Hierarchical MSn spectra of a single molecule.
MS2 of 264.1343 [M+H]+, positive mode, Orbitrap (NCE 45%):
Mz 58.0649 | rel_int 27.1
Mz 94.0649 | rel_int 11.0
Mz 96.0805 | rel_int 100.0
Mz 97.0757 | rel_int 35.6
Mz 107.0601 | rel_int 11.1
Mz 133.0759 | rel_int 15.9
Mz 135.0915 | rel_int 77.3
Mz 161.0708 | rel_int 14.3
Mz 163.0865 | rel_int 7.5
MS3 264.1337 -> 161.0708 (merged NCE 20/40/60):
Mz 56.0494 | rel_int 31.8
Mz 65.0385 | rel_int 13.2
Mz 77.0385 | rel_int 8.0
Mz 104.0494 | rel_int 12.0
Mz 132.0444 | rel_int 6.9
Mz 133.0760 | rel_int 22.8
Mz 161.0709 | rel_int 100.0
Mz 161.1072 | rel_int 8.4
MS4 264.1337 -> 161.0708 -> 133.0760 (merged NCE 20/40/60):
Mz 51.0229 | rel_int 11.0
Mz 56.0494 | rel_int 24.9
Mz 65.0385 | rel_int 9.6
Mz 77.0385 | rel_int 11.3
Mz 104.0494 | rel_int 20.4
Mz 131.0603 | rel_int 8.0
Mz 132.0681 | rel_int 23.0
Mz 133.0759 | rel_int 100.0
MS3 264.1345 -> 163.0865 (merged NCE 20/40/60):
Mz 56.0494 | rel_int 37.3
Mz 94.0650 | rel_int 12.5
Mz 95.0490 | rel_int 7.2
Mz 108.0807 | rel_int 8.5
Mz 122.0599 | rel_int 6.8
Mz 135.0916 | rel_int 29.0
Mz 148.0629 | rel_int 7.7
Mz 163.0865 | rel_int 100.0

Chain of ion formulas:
C13H18N3O3+ -(C4H9NO2)-> C9H9N2O+ -(CO)-> C8H9N2+
C13H18N3O3+ -(C4H7NO2)-> C9H11N2O+
{"formula": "C13H17N3O3", "smiles": "Cc1c(C2C(C(=O)O)CC(=O)N2C2CC2)cnn1C"}
